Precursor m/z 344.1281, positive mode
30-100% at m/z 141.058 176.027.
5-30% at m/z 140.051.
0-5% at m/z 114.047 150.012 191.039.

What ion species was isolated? [M+H]+. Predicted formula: C17H18ClN5O. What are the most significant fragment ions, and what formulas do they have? 176.027 C10H7ClN+; 141.058 C10H7N+; 140.051 C10H6N+. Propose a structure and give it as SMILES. OC1(Cn2ccnn2)CCN(Cc2ccc(Cl)c3cccnc23)C1. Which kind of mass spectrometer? Bruker timsTOF Pro 2. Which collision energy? 60 eV. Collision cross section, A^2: 174.9.
